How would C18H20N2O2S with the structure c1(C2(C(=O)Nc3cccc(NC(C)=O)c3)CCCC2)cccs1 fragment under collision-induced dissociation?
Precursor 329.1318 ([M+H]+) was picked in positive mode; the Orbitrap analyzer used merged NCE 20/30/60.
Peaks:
strong (>30%): 177.0659 [C9H9N2O2+] 329.1316 [C18H21N2O2S+] 97.0104 [C5H5S+] 151.0575 [C9H11S+] 135.0551 [C7H7N2O+] 153.0731 [C9H13S+]
medium (5-30%): 91.0540 119.0854 67.0540 [C5H7+] 85.0104 [C4H5S+] 69.0696 [C5H9+]
weak (<5%): 109.0758 [C6H9N2+] 311.1217 [C18H19N2OS+] 92.0492 [C6H6N+]
